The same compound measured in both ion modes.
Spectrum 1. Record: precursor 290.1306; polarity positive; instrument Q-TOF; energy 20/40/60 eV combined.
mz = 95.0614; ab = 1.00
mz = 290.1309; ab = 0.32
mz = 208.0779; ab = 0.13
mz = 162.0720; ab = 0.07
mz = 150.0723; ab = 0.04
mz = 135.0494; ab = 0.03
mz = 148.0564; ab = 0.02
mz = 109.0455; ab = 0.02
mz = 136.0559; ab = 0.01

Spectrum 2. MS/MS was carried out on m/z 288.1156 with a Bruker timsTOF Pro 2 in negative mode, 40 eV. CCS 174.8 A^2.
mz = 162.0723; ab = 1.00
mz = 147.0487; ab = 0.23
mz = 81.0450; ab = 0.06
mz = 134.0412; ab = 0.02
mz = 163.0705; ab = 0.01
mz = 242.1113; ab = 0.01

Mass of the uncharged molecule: 289.1233 from 290.1306 as [M+H]+; 289.1229 from 288.1156 as [M-H]-.
{"formula": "C15H16FN3O2", "fragments": "from the [M-H]- precursor, 162.0723 C10H9FN-; 147.0487 C9H6FN-; 81.0450 C4H5N2-", "smiles": "Cn1ccnc1CN1CC(C(=O)O)Cc2cc(F)ccc21", "name": "6-fluoro-1-[(1-methyl-1H-imidazol-2-yl)methyl]-1,2,3,4-tetrahydroquinoline-3-carboxylic acid"}
